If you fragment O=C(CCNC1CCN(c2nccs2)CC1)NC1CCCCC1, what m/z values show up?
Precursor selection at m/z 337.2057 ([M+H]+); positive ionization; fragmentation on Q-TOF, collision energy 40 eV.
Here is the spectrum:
70.0656|29 = C4H8N+, 83.0853|2 = C6H11+, 113.0178|100 = C4H5N2S+, 127.0335|46 = C5H7N2S+, 139.0332|16 = C6H7N2S+, 142.1234|10 = C8H16NO+, 155.0646|6 = C7H11N2S+, 167.0647|54 = C8H11N2S+, 169.0612|3, 183.1506|4 = C10H19N2O+, 196.0912|15 = C9H14N3S+
Collision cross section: 183.9
